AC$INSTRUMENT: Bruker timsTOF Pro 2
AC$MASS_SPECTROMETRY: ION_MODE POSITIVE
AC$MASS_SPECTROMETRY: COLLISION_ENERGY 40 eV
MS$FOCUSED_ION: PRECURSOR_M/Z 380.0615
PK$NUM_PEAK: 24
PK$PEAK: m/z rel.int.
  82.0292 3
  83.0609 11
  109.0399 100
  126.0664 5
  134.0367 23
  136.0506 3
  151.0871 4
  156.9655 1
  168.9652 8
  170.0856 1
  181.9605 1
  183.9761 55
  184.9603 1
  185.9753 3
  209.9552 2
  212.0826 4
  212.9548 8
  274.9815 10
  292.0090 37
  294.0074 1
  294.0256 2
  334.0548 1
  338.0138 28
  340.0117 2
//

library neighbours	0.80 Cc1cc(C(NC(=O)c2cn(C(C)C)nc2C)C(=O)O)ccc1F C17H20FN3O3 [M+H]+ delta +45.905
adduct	[M+H]+
neutral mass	379.0532
formula	C16H18BrN3O3
smiles	Cc1c(C(=O)NC(C(=O)O)c2ccccc2Br)cnn1C(C)C
